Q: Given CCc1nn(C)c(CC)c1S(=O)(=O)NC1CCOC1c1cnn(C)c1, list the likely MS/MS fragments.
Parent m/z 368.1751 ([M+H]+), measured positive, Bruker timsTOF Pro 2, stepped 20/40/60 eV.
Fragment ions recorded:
70.0657 ... 3 <C4H8N+>
95.0607 ... 3 <C5H7N2+>
107.0609 ... 3 <C6H7N2+>
109.0766 ... 9 <C6H9N2+>
121.0766 ... 3 <C7H9N2+>
122.0840 ... 2 <C7H10N2+>
133.0763 ... 2 <C8H9N2+>
136.0880 ... 7 <C7H10N3+>
137.1079 ... 10 <C8H13N2+>
150.1031 ... 23 <C8H12N3+>
151.0872 ... 3 <C8H11N2O+>
155.0644 ... 4 <C7H11N2S+>
166.0982 ... 2 <C8H12N3O+>
167.0645 ... 4
167.1065 ... 26
185.0750 ... 6 <C8H13N2OS+>
201.0699 ... 100
286.1230 ... 15 <C12H20N3O3S+>
350.1650 ... 3 <C16H24N5O2S+>
368.1760 ... 16 <C16H26N5O3S+>
